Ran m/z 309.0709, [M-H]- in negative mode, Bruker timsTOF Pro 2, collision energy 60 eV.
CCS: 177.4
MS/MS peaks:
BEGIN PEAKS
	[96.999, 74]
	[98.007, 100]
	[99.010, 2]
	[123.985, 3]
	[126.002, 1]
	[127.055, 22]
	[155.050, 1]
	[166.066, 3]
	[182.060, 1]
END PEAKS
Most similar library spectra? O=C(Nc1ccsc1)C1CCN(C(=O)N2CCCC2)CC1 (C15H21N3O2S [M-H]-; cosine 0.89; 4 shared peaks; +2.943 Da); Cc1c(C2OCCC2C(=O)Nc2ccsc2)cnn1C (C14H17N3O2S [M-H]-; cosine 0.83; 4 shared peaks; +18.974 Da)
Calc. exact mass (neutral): 310.0776
What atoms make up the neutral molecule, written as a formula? C17H14N2O2S
Key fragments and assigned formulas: 127.055 C10H7-, 98.007 C4H4NS-, 96.999 C4H3NS-
Deduced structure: O=C(CNC(=O)c1ccc2ccccc2c1)Nc1ccsc1
Name: 2-[(naphthalen-2-yl)formamido]-N-(thiophen-3-yl)acetamide
